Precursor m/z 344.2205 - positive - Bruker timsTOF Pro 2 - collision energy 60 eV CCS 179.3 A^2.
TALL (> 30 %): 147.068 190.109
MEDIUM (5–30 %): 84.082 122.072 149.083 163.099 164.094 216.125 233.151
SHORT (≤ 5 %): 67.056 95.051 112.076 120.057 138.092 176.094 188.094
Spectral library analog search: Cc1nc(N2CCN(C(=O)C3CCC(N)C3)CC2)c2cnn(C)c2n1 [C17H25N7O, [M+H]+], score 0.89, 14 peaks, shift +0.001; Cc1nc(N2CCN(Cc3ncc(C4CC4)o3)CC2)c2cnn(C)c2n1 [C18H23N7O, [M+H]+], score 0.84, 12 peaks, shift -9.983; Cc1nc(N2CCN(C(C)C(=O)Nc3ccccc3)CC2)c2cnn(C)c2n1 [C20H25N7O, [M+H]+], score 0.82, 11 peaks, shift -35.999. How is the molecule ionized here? [M+H]+. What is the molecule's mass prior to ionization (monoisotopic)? 343.2121. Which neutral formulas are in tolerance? C16H30ClN5O (-1.9 ppm), C19H28F3NO (+2.7 ppm), C17H25N7O (+3.4 ppm); 23 CHNOPSFCl formulas within 10 ppm. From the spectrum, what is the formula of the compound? C17H25N7O. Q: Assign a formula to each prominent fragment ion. 216.125 C11H14N5+; 190.109 C9H12N5+; 147.068 C7H7N4+. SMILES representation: Cc1nc(N2CCN(C(=O)C3CCCC3N)CC2)c2cnn(C)c2n1. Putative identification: 2-(4-{1,6-dimethyl-1H-pyrazolo[3,4-d]pyrimidin-4-yl}piperazine-1-carbonyl)cyclopentan-1-amine.
